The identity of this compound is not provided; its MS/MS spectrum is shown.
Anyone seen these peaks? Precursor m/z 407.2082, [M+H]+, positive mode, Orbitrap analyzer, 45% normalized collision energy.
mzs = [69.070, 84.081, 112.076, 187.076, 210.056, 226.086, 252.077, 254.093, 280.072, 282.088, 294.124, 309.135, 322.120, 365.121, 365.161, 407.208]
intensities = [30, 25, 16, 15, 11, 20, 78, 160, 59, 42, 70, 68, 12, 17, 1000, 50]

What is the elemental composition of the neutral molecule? C23H26N4O3. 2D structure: CC1CCN(C(=O)c2cc(-c3ccc4c(c3)OCCO4)nc3c2cnn3C(C)C)C1.
